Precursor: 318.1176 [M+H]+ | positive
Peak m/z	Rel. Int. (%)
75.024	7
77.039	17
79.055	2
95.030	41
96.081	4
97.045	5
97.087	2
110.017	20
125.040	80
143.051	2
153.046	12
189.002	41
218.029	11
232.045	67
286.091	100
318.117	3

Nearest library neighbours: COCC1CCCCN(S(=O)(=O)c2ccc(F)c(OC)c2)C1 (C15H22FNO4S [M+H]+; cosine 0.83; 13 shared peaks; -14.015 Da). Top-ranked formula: C14H20FNO4S. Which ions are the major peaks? 286.091 C13H17FNO3S+; 232.045 C9H11FNO3S+; 125.040 C7H6FO+. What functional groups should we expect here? methoxy; sulfonamide; benzene ring; aryl fluoride. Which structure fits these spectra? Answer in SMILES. C1CCC(OC)CCN1S(=O)(=O)c1ccc(F)c(OC)c1. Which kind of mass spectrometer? Bruker timsTOF Pro 2. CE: stepped 20/40/60 eV. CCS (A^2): 165.2.
